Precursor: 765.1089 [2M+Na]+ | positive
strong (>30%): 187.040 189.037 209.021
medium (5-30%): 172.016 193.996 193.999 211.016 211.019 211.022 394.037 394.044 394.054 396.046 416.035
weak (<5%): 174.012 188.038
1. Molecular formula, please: C16H18ClNO5S
2. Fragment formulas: 193.999 C7H6ClNNaO2+; 188.038 C7H10NO3S+
3. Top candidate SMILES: COc1cc(NS(=O)(=O)c2cc(C)ccc2OC)c(OC)cc1Cl
4. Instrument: Bruker timsTOF Pro 2
5. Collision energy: 60 eV
6. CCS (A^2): 263.9
